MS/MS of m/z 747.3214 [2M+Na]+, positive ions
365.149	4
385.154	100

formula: C16H24F2N2O5
instrument: Bruker timsTOF Pro 2
collision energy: 20/40/60 eV combined
ccs: 254.8
